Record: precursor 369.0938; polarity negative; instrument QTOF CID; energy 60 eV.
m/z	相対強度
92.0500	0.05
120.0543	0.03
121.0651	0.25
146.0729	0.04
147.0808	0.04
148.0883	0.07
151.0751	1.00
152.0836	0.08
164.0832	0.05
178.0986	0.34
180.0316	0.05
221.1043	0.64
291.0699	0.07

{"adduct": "[M-H]-", "formula": "C16H17ClF2N4O2", "smiles": "COCc1n[nH]c(C2CCCCN2C(=O)c2cc(F)c(F)cc2Cl)n1"}
